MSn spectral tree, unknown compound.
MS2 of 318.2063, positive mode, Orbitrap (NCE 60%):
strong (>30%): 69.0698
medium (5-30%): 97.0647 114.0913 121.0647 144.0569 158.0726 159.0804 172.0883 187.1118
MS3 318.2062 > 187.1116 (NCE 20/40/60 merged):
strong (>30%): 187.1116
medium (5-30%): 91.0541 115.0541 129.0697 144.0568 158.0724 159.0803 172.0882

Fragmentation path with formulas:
C19H28NO3+ -(C6H13NO2)-> C13H15O+
adduct: [M+H]+
formula: C19H27NO3
smiles: COc1ccccc1C1(CNC(=O)C2CCCC2)CCOCC1
